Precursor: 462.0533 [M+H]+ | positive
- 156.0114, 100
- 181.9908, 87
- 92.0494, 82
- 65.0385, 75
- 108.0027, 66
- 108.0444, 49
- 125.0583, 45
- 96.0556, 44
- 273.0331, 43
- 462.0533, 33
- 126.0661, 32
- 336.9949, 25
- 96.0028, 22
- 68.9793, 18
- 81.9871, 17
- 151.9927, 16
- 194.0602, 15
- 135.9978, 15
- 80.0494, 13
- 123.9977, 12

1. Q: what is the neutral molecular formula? C18H15N5O6S2
2. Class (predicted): Benzene and substituted derivatives / Benzenesulfonamides
3. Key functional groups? amide; methoxy; nitro; sulfonamide; benzene ring; thiophene
4. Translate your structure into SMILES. COc1nccnc1NS(=O)(=O)c1ccc(NC(=O)C=Cc2ccc([N+](=O)[O-])s2)cc1
5. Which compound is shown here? Necrosulfonamide
6. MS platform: Orbitrap ID-X, MSn scans merged into one pseudo-MS2
7. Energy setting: merged NCE 20/30/40/60
